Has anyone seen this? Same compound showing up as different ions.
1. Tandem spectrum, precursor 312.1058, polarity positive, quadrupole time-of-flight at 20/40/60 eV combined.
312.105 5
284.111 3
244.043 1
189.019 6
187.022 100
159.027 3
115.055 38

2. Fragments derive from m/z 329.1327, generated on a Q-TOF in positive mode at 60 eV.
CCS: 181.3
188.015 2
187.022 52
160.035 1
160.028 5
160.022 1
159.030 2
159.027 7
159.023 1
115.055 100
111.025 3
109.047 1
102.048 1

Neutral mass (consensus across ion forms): 328.1251 from 312.1058 as [M+H-NH3]+; 328.1254 from 329.1327 as [M+H]+
Q: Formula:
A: C18H20N2O2S
Q: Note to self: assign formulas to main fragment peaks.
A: from the [M+H]+ precursor, 187.022 C11H7OS+; 159.027 C10H7S+
Q: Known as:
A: 2-[N-cyclopentyl-1-(4-phenylthiophen-2-yl)formamido]acetamide
Q: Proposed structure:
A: NC(=O)CN(C(=O)c1cc(-c2ccccc2)cs1)C1CCCC1
